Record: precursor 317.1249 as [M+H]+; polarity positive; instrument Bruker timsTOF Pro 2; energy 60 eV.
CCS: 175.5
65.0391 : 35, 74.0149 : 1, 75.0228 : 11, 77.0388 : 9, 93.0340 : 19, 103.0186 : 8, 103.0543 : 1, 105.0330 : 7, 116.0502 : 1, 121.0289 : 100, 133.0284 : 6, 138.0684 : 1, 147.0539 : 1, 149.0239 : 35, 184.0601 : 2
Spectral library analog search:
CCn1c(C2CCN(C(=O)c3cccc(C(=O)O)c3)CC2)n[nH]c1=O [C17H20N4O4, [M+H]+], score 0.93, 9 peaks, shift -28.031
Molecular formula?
C15H16N4O4
Diagnostic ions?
105.0330 = benzoyl; 77.0388 = phenyl
What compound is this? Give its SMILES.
O=C(O)c1cccc(C(=O)N2CCCC(c3nc(=O)[nH][nH]3)C2)c1
